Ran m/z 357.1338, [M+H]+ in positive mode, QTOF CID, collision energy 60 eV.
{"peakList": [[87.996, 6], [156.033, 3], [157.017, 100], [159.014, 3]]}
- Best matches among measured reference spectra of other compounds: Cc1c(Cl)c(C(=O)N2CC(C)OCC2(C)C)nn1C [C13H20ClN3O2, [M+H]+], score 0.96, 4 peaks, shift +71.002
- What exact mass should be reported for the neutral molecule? 356.1251
- Formulas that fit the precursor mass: C15H21ClN4O4 (+3.9 ppm), C15H22Cl2N6 (-5.0 ppm), C15H24Cl2F2N2O (+8.8 ppm); 88 CHNOPSFCl formulas within 10 ppm
- Which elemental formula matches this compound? C15H21ClN4O4
- Deduced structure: Cc1c(Cl)c(C(=O)N2CCN(C3(C(=O)O)CCOC3)CC2)nn1C
